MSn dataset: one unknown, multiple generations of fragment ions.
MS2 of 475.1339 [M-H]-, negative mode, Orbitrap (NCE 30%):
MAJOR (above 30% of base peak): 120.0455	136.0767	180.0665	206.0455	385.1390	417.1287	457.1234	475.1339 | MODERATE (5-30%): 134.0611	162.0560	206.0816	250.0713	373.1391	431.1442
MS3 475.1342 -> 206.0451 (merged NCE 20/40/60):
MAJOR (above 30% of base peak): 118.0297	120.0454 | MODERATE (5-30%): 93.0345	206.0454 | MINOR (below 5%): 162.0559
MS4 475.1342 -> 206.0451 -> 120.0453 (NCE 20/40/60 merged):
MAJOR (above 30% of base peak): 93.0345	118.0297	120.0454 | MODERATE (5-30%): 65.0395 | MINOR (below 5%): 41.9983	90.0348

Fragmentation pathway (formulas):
C22H23N2O10- -(C12H15NO6)-> C10H8NO4- -(C3H2O3)-> C7H6NO-
Q: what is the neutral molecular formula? C22H24N2O10. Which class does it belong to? Organic acids and derivatives > Carboxylic acids and derivatives > Tetracarboxylic acids and derivatives. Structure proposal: C(C(=O)O)N(CC(=O)O)c1ccccc1OCCOc1ccccc1N(CC(=O)O)CC(=O)O. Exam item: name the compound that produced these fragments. BAPTA.
